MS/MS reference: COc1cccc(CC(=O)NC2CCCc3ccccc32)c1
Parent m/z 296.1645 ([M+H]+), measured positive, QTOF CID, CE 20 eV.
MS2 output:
> 30 % | 131.0860 121.0654 166.0869
5–30 % | 149.0603
≤ 5 % | 91.0550
